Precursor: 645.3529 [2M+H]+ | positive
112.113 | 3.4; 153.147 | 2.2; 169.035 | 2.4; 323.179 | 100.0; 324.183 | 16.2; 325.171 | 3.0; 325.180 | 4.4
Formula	C17H26N2O2S
Precursor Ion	C34H53N4O4S2+
Fragments	323.179 C17H27N2O2S+, 112.113 C7H14N+
Name	2-(2-ethylbenzenesulfonyl)-8-methyl-2,8-diazaspiro[4.5]decane
Smiles	CCc1ccccc1S(=O)(=O)N1CCC2(CCN(C)CC2)C1
Instrument	Bruker timsTOF Pro 2
Collision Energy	60 eV
Ccs	256.0
